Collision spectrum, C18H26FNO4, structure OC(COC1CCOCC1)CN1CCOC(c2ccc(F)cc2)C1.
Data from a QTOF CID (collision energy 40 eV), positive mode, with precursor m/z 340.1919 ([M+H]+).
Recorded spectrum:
INTENSE, >30%: 123.061 150.072 182.098 194.099 196.114
MODERATE, 5-30%: 100.076 103.055 109.045 148.056 149.064 164.088 181.091 238.125 256.135 268.135 340.193
